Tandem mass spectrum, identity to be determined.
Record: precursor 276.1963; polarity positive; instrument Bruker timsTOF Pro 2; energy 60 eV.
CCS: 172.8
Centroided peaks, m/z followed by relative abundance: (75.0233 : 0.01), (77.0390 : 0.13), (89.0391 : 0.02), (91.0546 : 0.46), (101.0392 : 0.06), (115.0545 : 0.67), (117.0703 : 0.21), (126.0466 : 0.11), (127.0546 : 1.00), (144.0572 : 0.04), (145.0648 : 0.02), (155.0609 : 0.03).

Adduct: [M+H]+
Formula: C17H25NO2
Smiles: CCC(CC)(CO)CNC(=O)C1CC1c1ccccc1
